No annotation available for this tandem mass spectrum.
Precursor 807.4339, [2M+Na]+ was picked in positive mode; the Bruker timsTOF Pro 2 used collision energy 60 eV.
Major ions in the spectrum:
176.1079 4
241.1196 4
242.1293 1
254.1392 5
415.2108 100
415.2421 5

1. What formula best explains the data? C23H28N4O2
2. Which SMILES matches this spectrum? CC(C(=O)Nc1ccc(N2CCCCC2)cc1C(N)=O)N1CCc2ccccc21
